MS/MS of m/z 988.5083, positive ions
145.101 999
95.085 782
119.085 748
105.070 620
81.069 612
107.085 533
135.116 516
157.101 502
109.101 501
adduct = [M+NH4]+
formula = C48H74O20
class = Lipids and lipid-like molecules > Prenol lipids > Terpene glycosides
smiles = CC1(C)CC2C3=CCC4C5(C)CCC(OC6OC(C(=O)O)C(O)C(O)C6OC6OC(CO)C(O)C(O)C6O)C(C)(C)C5CCC4(C)C3(C)C=CC2(C(=O)O)CC1OC1OC(CO)C(O)C(O)C1O
instrument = Orbitrap ID-X
collision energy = NCE 60%
